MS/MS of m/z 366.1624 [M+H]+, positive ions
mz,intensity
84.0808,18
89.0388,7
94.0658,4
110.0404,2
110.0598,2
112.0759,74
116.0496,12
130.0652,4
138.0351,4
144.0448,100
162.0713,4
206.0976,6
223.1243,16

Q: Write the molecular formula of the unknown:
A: C21H20FN3O2
Q: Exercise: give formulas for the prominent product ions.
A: 223.1243 C12H16FN2O+; 144.0448 C9H6NO+; 116.0496 C8H6N+; 112.0759 C6H10NO+; 84.0808 C5H10N+
Q: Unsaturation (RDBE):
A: 13
Q: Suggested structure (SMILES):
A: O=C(Nc1ccc(F)cc1)C1CCN(C(=O)c2cc3ccccc3[nH]2)CC1
Q: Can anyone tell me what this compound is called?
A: N-(4-fluorophenyl)-1-(1H-indole-2-carbonyl)piperidine-4-carboxamide
Q: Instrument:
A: Bruker timsTOF Pro 2
Q: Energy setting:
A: 40 eV
Q: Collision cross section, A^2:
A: 189.7
